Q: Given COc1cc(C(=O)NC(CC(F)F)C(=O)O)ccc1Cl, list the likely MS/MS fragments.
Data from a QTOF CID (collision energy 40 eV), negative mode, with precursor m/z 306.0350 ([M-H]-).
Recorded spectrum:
[105.034,8],
[125.988,41],
[141.011,100],
[143.036,28],
[146.024,74],
[152.003,24],
[156.044,9],
[171.033,24],
[178.005,15],
[178.008,8],
[179.014,11],
[179.999,55],
[180.993,30],
[186.057,37],
[206.001,30],
[207.009,91],
[222.030,8],
[222.038,8],
[238.028,16],
[242.040,20]
CCS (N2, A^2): 167.5
